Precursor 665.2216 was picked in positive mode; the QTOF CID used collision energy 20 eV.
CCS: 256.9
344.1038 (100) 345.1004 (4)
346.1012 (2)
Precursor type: [2M+Na]+
Neutral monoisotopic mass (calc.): 321.1147
What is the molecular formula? C15H19N3O3S
